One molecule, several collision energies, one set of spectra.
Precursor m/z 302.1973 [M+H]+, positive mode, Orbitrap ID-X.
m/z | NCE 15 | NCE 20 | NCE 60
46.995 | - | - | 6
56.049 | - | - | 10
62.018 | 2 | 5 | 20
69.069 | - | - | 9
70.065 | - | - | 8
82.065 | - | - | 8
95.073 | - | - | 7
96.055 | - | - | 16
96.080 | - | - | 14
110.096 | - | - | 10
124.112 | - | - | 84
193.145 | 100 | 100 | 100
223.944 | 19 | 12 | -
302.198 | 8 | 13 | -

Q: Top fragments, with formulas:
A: 193.145 C10H17N4+, 124.112 C8H14N+, 110.096 C7H12N+, 96.080 C6H10N+, 96.055 C4H6N3+, 56.049 C3H6N+
Q: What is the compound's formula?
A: C16H23N5O
Q: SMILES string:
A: Cc1cc(OCC2CCN(CCn3nccn3)CC2)ccn1
